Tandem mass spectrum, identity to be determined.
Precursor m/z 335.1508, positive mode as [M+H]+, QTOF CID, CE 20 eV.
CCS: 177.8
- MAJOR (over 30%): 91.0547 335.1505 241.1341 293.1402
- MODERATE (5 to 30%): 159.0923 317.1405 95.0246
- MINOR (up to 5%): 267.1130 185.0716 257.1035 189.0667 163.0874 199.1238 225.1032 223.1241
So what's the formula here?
C19H18N4O2
What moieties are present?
amide; benzene ring; pyrazole
Canonical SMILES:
CC(=O)Nc1cccc(NC(=O)c2cnn(Cc3ccccc3)c2)c1
